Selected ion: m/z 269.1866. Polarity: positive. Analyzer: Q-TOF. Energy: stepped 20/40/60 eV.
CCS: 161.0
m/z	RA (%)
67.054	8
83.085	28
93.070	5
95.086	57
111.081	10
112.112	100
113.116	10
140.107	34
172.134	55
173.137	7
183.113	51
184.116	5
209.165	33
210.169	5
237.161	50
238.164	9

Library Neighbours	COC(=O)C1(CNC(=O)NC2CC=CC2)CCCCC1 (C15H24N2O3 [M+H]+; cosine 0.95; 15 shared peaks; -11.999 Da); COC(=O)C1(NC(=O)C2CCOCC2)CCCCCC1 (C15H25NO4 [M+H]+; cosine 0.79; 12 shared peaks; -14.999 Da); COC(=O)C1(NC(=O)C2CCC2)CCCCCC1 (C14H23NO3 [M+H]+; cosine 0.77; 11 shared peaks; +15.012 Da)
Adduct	[M+H]+
Candidate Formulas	C11H25FN2O4 (-1.9 ppm), C14H24N2O3 (+2.4 ppm), C12H21FN6 (-6.9 ppm); 10 CHNOPSFCl formulas within 10 ppm
Formula	C14H24N2O3
Fragments	237.161 C13H21N2O2+; 183.113 C9H15N2O2+; 172.134 C9H18NO2+; 112.112 C7H14N+; 95.086 C7H11+
Neutral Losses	CH4O (methanol) to 237.161
Smiles	C(=C)C(C)NC(=O)NCC1(C(=O)OC)CCCCC1
Name	methyl 1-({[(but-3-en-2-yl)carbamoyl]amino}methyl)cyclohexane-1-carboxylate
